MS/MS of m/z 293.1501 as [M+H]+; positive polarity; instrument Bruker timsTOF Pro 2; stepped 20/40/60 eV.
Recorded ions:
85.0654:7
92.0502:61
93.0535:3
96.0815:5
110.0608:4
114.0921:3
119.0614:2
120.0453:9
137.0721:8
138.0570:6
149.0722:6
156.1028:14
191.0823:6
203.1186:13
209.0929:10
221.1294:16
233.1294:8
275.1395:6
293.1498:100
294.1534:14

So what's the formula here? C15H20N2O4
Annotated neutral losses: C2H4O2 (acetic acid) to 233.1294
Which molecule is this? 3-[1-(6-methylpyridin-2-yl)-N-[(oxolan-2-yl)methyl]formamido]propanoic acid
Structure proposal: C(=O)(c1cccc(C)n1)N(CCC(=O)O)CC1CCCO1
